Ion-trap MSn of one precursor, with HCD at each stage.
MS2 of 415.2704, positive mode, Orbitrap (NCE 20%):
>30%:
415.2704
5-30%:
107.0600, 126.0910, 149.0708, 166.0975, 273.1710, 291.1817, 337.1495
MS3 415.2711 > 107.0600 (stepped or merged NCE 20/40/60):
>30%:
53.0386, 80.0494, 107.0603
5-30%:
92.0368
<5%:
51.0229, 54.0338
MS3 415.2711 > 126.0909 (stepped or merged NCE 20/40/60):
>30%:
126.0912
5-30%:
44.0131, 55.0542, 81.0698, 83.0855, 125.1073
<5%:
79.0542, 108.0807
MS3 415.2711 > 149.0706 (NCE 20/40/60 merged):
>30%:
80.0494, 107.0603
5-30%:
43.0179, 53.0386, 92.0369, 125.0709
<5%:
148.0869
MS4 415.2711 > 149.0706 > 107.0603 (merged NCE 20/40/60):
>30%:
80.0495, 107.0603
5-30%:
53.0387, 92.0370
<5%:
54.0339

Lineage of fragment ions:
C23H35N4O3+ -(C17H28N2O3)-> C6H7N2+
C23H35N4O3+ -(C16H23N3O2)-> C7H12NO+
C23H35N4O3+ -(C15H26N2O2)-> C8H9N2O+ -(C2H2O)-> C6H7N2+
What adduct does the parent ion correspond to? [M+H]+. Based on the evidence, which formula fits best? C23H34N4O3. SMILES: CC(=O)Nc1ccc(CNC(=O)C2CCC(NC(=O)CC3CCCCC3)CC2)cn1.
